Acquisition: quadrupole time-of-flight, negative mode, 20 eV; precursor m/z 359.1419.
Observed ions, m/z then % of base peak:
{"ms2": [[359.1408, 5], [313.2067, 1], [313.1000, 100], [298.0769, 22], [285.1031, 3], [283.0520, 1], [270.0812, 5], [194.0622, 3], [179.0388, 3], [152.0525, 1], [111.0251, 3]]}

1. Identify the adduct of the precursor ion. [M-H]-
2. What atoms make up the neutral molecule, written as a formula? C19H21FN2O4
3. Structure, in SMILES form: CCOC(=O)Nc1cccc(C(=O)N(C)Cc2ccc(OC)c(F)c2)c1
